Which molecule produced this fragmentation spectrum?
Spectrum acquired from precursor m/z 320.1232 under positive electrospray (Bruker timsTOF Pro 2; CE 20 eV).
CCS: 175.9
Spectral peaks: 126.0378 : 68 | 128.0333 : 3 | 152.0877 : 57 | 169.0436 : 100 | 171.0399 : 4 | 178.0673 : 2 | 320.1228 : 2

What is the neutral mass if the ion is [M+H]+? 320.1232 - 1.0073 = 319.1159 Da.
Formula: C16H18FN3OS, +1.4 ppm, RDBE 9 (one of 49 candidates at 10 ppm).
Working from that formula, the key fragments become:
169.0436 C7H9N2OS+, loss of C9H10FN
152.0877 C9H11FN+, loss of C7H8N2OS
126.0378 C6H8NS+, loss of C10H11FN2O
Fragment-to-structure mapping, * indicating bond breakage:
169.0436 *C(=O)NC(C)c1ncc(C)s1
152.0877 *N1CCc2cc(F)ccc2C1
126.0378 *C(C)c1ncc(C)s1
Candidate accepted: Cc1cnc(C(C)NC(=O)N2CCc3cc(F)ccc3C2)s1, C16H18FN3OS.
